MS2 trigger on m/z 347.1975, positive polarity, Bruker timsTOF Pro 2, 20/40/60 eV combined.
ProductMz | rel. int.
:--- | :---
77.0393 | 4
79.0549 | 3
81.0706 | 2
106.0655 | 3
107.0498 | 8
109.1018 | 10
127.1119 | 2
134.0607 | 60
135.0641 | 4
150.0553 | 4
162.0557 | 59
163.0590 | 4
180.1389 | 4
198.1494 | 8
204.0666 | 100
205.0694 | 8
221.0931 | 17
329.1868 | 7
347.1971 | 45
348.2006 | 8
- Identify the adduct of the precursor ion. [M+H]+
- Formula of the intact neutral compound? C19H26N2O4
- What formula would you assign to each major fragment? 204.0666 C11H10NO3+, 162.0557 C9H8NO2+, 134.0607 C8H8NO+
- Structurally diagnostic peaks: 77.0393 = phenyl
- How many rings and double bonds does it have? 8
- Substructures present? amide, lactam, benzene ring
- Suggested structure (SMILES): CC(C)C1CC(NC(=O)CCN2C(=O)COc3ccccc32)CCO1
- What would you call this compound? 3-(3-oxo-3,4-dihydro-2H-1,4-benzoxazin-4-yl)-N-[2-(propan-2-yl)oxan-4-yl]propanamide
